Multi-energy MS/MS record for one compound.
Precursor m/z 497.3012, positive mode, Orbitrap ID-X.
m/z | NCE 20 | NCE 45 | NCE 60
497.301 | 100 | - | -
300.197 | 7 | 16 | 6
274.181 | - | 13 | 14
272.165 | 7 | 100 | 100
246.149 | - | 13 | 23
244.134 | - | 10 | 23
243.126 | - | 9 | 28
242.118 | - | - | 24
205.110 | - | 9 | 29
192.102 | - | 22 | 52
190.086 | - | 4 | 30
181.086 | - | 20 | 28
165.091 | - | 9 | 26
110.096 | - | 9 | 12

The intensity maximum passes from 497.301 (C29H41N2O5+) at low energy to 272.165 (C17H22NO2+) at high energy.
- Adduct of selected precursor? [M+H]+
- Neutral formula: C29H40N2O5
- Known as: challenge-213
- Annotation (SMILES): CCC1C[N+]2([O-])CCc3cc(OC)c(OC)cc3C2CC1CC1NCCc2cc(OC)c(OC)cc21
